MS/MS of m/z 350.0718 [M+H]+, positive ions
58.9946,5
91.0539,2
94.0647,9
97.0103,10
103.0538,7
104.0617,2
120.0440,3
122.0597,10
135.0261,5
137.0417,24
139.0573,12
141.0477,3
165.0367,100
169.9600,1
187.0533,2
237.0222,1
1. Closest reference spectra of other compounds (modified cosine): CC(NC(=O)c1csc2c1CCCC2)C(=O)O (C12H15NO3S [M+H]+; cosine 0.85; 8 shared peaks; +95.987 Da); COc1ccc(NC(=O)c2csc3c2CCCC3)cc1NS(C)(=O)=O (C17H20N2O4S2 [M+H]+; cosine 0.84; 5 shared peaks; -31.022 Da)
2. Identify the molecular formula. C16H16ClN3O2S
3. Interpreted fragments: 165.0367 C9H9OS+, 139.0573 C8H11S+, 137.0417 C8H9S+, 135.0261 C8H7S+, 122.0597 C7H8NO+, 97.0103 C5H5S+, 94.0647 C6H8N+
4. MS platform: Orbitrap ID-X
5. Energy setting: 60% (normalized)
